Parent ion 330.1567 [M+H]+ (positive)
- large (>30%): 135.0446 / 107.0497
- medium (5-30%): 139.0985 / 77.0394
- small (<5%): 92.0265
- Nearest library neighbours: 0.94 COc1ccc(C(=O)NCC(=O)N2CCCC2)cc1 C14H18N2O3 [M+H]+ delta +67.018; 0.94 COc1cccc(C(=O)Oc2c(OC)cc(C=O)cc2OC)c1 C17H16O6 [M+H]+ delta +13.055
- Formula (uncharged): C16H19N5O3
- Which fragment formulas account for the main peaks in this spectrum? 139.0985 C6H11N4+, 135.0446 C8H7O2+, 107.0497 C7H7O+, 77.0394 C6H5+
- Are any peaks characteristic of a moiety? 135.0446 = methylenedioxybenzyl or methoxybenzoyl; 77.0394 = phenyl
- Equivalents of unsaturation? 10
- Inferred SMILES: COc1cccc(C(=O)NCC(=O)N2CCn3nc(C)nc3C2)c1
- Compound: 3-methoxy-N-(2-{2-methyl-5H,6H,7H,8H-[1,2,4]triazolo[1,5-a]pyrazin-7-yl}-2-oxoethyl)benzamide
- Instrument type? Bruker timsTOF Pro 2
- Energy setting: 40 eV
- Collision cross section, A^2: 174.4
